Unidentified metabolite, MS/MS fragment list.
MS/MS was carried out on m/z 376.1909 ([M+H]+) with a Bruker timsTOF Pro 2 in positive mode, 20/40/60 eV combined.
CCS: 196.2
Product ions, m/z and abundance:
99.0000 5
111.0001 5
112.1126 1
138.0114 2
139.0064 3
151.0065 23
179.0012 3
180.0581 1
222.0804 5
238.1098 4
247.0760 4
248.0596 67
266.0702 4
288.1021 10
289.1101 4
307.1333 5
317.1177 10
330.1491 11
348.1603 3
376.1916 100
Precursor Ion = C19H27ClN5O+
Formula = C19H26ClN5O
Groups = amide, secondary amine, benzene ring, pyrrolidine, aryl chloride
Smiles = CCCN(C(=O)c1nc(C(C)C)n(-c2ccccc2Cl)n1)C1CCNC1
